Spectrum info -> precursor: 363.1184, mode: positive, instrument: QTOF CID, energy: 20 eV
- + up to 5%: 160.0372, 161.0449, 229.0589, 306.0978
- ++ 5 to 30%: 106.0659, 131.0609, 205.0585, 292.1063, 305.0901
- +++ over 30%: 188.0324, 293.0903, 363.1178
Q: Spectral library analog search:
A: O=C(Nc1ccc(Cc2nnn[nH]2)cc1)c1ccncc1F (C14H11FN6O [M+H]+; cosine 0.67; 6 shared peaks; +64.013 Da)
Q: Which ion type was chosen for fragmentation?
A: [M+H]+
Q: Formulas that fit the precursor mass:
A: C16H13F3N6O (+2.3 ppm), C12H27ClN2O4S2 (+2.9 ppm), C29H14 (+4.3 ppm), C23H19FOS (-8.1 ppm), C12H24ClFN2O5S (+9.0 ppm); 115 CHNOPSFCl formulas within 10 ppm
Q: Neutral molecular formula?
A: C16H13F3N6O
Q: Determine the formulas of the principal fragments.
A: 293.0903 C15H12F3N2O+, 205.0585 C8H8F3N2O+, 188.0324 C8H5F3NO+
Q: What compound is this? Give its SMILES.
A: Cc1nc(C(F)(F)F)ccc1C(=O)NC(c1ccccc1)c1nnn[nH]1
